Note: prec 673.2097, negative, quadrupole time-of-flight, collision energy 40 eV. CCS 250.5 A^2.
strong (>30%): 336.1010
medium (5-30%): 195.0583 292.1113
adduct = [2M-H]-
neutral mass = 337.1081
formula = C17H20ClNO4
fragments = 336.1010 C17H19ClNO4-; 292.1113 C16H19ClNO2-; 195.0583 C11H12ClO-
rdbe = 8
smiles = O=C(O)C1CCN(C(=O)C2(c3cccc(Cl)c3)CCOCC2)C1
